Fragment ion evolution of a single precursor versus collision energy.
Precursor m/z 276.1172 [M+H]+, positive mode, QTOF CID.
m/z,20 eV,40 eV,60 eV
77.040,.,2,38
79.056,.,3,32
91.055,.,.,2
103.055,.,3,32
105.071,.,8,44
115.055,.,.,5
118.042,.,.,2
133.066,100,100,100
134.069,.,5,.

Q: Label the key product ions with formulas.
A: 133.066 C9H9O+, 105.071 C8H9+, 103.055 C8H7+, 79.056 C6H7+, 77.040 C6H5+
Q: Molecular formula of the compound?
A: C14H17N3OS
Q: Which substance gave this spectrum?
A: N-[(2,3-dihydro-1-benzofuran-5-yl)methyl]-5-(propan-2-yl)-1,3,4-thiadiazol-2-amine
Q: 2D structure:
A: CC(C)c1nnc(NCc2ccc3c(c2)CCO3)s1
